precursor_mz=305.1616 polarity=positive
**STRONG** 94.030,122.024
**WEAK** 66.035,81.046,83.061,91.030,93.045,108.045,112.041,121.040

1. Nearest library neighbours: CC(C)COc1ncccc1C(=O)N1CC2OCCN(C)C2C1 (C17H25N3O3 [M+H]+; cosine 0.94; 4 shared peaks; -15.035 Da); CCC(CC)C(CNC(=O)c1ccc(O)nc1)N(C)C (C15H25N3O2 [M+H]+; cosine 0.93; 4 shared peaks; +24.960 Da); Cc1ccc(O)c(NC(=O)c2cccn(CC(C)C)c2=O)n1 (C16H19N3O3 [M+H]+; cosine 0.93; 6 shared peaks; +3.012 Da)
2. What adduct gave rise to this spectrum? [M+H]+
3. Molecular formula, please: C15H20N4O3
4. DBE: 8
5. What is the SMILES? CC(=O)NC(C)(C)c1noc(-c2cccnc2OC(C)C)n1
6. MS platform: Bruker timsTOF Pro 2
7. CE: 60 eV
8. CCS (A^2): 168.3
